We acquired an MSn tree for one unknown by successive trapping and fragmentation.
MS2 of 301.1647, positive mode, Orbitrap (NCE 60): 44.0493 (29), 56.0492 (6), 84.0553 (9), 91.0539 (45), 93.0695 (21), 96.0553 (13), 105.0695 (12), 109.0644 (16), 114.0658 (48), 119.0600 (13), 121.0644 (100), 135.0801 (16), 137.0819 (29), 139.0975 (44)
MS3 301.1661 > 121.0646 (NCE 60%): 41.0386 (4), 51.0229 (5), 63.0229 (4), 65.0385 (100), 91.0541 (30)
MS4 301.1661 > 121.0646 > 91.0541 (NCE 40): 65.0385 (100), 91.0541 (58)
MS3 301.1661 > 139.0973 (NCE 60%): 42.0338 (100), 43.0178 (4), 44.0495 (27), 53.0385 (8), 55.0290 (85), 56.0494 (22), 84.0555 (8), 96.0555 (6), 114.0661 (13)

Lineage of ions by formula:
C16H21N4O2+ -(C8H12N4O)-> C8H9O+ -(CH2O)-> C7H7+
C16H21N4O2+ -(C10H10O2)-> C6H11N4+
Adduct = [M+H]+
Formula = C16H20N4O2
Smiles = COc1ccccc1CCC(=O)N1CCn2c(C)nnc2C1
